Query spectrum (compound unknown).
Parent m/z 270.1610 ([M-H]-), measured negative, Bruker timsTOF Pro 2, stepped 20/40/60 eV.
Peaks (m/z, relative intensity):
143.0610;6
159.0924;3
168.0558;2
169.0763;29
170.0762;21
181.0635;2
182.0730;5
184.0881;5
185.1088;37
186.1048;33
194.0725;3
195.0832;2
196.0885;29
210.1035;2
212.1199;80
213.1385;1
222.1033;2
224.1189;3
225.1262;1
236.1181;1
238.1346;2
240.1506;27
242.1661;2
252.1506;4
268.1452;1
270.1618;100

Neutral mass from [M-H]-: 270.1610 + 1.0073 = 271.1683 Da.
Accurate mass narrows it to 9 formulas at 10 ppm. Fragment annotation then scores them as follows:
C16H21N3O -0.7 ppm, 91%
C9H18FN9 +5.0 ppm, 79%
C14H26NO2P -6.8 ppm, 77%
With C16H21N3O, the peak at m/z 240.1506 becomes C15H18N3-; with C9H18FN9 it stays unassigned.
The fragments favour C16H21N3O (-0.7 ppm; RDBE 8).
My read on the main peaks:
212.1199 C13H14N3-, loss of C3H6O
196.0885 C12H10N3-, loss of C4H10O
186.1048 C11H12N3-, loss of C5H8O
185.1088 C12H13N2-, loss of C4H7NO
169.0763 C11H9N2-, loss of C5H11NO
Substructure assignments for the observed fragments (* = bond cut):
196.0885 *c1ccc2ncnc(NC3CC(*)C3)c2c1
186.1048 *Nc1ncnc2ccc(C(C)C)cc12
169.0763 *c1ncnc2ccc(C(C)C)cc12
The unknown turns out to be (3-{[6-(propan-2-yl)quinazolin-4-yl]amino}cyclobutyl)methanol; its formula is C16H21N3O and its SMILES is CC(C)c1ccc2ncnc(NC3CC(CO)C3)c2c1.
